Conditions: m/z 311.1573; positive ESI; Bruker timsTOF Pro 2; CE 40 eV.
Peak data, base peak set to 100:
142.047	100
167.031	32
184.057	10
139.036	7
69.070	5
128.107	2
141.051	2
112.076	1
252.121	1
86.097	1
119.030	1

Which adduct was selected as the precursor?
[M+H]+
Neutral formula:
C16H20F2N2O2
Elucidated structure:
c1(C(CC(=O)NC2CCCC2)NC(C)=O)c(F)cccc1F
